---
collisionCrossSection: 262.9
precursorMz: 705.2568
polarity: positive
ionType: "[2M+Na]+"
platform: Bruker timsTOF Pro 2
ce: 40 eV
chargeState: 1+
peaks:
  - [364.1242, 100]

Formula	C19H17F2N3O
Precursor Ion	C38H34F4N6NaO2+
